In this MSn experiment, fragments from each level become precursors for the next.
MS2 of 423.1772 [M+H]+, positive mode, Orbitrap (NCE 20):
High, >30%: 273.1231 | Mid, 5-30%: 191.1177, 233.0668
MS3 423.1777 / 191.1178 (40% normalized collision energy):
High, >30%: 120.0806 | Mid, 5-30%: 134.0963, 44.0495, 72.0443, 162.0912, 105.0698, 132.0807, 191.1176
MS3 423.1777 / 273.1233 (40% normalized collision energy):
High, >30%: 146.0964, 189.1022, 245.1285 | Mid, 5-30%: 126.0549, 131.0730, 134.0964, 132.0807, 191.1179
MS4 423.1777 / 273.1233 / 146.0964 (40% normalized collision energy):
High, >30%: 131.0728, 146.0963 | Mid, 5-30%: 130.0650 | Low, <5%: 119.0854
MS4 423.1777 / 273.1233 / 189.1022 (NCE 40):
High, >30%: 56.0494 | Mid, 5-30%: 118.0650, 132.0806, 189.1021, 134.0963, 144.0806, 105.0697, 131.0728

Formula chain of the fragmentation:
C21H23N6O4+, minus C10H8N4O3 gives C11H15N2O+
C21H23N6O4+, minus C6H6N4O gives C15H17N2O3+, minus C5H5NO3 gives C10H12N+
C21H23N6O4+, minus C6H6N4O gives C15H17N2O3+, minus C4H4O2 gives C11H13N2O+
{"formula": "C21H22N6O4", "smiles": "Cc1ccc(N2CCN(C(=O)CCC(=O)Nc3ccc4[nH]c(=O)[nH]c4n3)CC2=O)cc1"}
